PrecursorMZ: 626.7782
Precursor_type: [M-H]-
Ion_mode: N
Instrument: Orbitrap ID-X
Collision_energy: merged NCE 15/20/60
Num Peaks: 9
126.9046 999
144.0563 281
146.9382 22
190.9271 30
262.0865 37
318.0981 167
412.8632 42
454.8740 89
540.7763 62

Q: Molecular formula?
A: C12H11I3N2O4
Q: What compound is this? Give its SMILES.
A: CC(=O)Nc1c(I)c(C(=O)O)c(I)c(N(C)C(C)=O)c1I
Q: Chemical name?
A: Metrizoic acid
